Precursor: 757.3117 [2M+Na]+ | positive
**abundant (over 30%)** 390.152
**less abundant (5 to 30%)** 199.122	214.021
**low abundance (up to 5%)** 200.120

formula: C17H20F3N5O
instrument: Bruker timsTOF Pro 2
collision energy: 20/40/60 eV combined
ccs: 258.3
